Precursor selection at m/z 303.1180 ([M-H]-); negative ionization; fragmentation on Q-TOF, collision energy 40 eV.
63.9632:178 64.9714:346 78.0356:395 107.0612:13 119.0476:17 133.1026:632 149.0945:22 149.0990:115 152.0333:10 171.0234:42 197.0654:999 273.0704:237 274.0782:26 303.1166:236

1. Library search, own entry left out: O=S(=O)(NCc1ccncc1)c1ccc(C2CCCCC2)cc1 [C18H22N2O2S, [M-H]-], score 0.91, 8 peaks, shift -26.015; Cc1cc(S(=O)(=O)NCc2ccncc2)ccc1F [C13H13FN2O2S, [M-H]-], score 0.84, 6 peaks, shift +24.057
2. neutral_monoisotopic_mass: 304.1245
3. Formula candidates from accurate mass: C10H19F3N2O5 (+2.2 ppm), C16H20N2O2S (+2.4 ppm), C11H20F4N2OS (+6.7 ppm), C18H18F2O2 (-7.3 ppm), C9H21FN2O8 (-9.6 ppm); 42 CHNOPSFCl formulas within 10 ppm
4. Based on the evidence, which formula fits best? C16H20N2O2S
5. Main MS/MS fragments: 197.0654 C10H13O2S-, 133.1026 C10H13-, 78.0356 C5H4N-
6. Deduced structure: CCC(C)c1ccc(S(=O)(=O)NCc2ccncc2)cc1
